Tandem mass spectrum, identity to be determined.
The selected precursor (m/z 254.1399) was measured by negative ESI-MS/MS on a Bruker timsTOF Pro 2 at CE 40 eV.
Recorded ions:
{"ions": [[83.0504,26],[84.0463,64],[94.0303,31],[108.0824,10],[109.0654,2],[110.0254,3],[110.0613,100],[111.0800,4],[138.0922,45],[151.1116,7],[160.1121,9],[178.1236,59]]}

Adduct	[M-H]-
Formula	C13H21NO4
Smiles	COC1(C)CC(NC(=O)C2CC2C(=O)O)C1(C)C
